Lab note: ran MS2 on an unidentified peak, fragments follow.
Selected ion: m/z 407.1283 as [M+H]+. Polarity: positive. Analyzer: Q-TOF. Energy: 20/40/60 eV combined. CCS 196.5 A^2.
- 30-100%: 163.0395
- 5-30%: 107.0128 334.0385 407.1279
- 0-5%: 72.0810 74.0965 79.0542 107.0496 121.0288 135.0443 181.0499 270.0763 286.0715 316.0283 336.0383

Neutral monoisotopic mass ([M+H]+): 407.1283 - 1.0073 = 406.1210 Da
Against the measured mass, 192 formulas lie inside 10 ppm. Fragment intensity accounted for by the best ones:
C20H18N6O2S -0.4 ppm, 99%
C20H24ClN2O3P -0.7 ppm, 98%
C12H22N8O4S2 +1.2 ppm, 99%
C15H19ClN10S +1.7 ppm, 94%
C19H22N2O6S +2.9 ppm, 99%
Fragment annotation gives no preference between C19H22N2O6S and C20H18N6O2S; C19H22N2O6S is the formula (+2.9 ppm, RDBE 10).
Main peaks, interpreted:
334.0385 C15H12NO6S+, loss of diethylamine (C4H11N)
316.0283 C15H10NO5S+, loss of C4H13NO
163.0395 C9H7O3+, loss of C10H16N2O3S
107.0128 C6H3O2+, loss of C13H20N2O4S
Portions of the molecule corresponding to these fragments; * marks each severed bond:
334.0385 *S(=O)(=O)c1ccc(O)c(NC(=O)c2cccc3c2OCCO3)c1
316.0283 *c1ccc(S(*)(=O)=O)cc1NC(=O)c1cccc2c1OCCO2
163.0395 *C(=O)c1cccc2c1OCCO2
What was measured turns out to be CCN(CC)S(=O)(=O)c1ccc(O)c(NC(=O)c2cccc3c2OCCO3)c1, i.e. C19H22N2O6S.
